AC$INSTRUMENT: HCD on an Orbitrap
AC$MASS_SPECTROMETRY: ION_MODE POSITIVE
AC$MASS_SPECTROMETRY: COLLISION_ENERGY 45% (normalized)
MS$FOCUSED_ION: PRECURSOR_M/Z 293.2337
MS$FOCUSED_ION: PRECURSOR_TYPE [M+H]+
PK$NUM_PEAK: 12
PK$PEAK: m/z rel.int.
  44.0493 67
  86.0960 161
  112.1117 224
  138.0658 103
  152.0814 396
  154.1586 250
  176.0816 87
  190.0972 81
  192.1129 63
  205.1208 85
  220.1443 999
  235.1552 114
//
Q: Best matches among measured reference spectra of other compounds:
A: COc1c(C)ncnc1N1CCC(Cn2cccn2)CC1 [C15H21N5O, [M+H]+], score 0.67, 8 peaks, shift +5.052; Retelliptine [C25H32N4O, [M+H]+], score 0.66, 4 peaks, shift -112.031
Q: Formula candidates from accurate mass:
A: C16H28N4O (+0.4 ppm), C13H29FN4O2 (-3.5 ppm), C15H32O5 (+5.0 ppm)
Q: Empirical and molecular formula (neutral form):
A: C16H28N4O
Q: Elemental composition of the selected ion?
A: C16H29N4O+
Q: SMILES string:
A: n1cnc(N2CCC(CN(C)C(C)C)CC2)c(OC)c1C
